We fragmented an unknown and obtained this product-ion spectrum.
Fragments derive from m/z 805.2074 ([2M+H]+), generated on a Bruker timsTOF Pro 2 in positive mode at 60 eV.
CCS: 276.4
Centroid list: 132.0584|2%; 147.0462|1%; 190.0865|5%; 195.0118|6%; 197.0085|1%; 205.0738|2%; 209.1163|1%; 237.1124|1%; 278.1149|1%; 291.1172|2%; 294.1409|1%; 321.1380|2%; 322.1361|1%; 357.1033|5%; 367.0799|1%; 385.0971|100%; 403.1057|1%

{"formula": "C18H18N4O5S", "groups": "carboxylic acid, aniline nitrogen, sulfonamide, benzene ring", "smiles": "Cc1ccc(S(=O)(=O)Nc2cccc(-n3cn[nH]c3=O)c2C)c(C)c1C(=O)O"}
